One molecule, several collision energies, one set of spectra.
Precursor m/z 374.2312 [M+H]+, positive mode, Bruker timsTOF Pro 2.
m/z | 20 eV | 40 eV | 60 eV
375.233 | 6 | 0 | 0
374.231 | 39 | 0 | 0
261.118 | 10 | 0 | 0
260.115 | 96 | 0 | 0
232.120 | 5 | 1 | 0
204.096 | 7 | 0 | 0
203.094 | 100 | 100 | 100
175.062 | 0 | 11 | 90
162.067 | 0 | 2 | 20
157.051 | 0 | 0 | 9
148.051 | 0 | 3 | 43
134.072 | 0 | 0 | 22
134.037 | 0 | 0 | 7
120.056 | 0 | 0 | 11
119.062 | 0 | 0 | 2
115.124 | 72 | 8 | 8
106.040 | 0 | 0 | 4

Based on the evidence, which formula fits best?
C18H27N7O2
Top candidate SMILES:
CCN1CCN(C(=O)CNC(=O)c2cn(C)nc2-c2cnn(CC)c2)CC1
